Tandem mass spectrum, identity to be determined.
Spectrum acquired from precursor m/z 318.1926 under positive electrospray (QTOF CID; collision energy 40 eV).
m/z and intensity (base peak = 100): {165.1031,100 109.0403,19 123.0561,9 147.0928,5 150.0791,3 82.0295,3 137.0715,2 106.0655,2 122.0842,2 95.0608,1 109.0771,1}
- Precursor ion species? [M+H]+
- What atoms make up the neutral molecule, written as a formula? C16H23N5O2
- Which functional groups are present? amide, pyrrolidine, pyrazole
- Structure, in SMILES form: Cc1noc(C2CCN(C(=O)c3cn(C)nc3C(C)(C)C)C2)n1
